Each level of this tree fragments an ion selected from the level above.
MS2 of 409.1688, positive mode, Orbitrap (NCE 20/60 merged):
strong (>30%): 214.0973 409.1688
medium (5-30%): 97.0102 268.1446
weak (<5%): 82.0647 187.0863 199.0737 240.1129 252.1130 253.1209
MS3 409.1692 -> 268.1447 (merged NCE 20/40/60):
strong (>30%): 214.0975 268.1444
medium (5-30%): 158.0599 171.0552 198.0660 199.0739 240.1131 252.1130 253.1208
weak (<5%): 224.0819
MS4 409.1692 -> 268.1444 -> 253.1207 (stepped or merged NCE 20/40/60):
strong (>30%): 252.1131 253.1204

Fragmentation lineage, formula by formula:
C22H25N4O2S+ -(C6H7NOS)-> C16H18N3O+ -(CH3)-> C15H15N3O+
1. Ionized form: [M+H]+
2. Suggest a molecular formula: C22H24N4O2S
3. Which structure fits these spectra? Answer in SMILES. COc1ccccc1-c1ccc(N2CCC(NC(=O)Cc3ccsc3)CC2)nn1
